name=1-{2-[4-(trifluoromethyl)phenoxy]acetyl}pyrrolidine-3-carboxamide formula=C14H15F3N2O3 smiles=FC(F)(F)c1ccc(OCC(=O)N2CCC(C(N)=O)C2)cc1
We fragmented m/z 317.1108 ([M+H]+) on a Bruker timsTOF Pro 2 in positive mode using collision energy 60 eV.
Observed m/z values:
high (over 30%): 145.0269
mid (5 to 30%): 127.0363,70.0655,95.0295
low (up to 5%): 147.0410,173.0324,175.0361,112.0761,98.0608,68.0505,125.0210,110.0612
